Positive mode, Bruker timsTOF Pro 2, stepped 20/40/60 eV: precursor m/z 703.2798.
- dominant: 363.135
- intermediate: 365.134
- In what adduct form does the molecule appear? [2M+Na]+
- What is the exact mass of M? 340.1457
- State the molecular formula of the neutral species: C16H24N2O4S
